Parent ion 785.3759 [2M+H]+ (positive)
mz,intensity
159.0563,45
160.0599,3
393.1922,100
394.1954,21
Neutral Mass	392.1848
Formula	C22H24N4O3
Fragments	393.1922 C22H25N4O3+; 159.0563 C9H7N2O+
Smiles	COc1cccc(CC(=O)N2CCN(C(=O)c3ccc4c(c3)ncn4C)CC2)c1
Instrument	Bruker timsTOF Pro 2
Collision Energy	stepped 20/40/60 eV
Ccs	265.0
